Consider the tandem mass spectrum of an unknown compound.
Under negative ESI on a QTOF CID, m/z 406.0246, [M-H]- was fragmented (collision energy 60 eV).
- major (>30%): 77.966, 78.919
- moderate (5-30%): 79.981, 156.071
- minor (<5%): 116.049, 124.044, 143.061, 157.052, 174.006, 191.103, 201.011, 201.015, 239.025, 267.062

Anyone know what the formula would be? C14H19BrFN3O3S. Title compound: 3-[1-(2-bromo-6-fluoro-4-sulfamoylphenyl)piperidin-3-yl]propanamide. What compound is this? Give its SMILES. N1(c2c(F)cc(S(N)(=O)=O)cc2Br)CCCC(CCC(N)=O)C1.
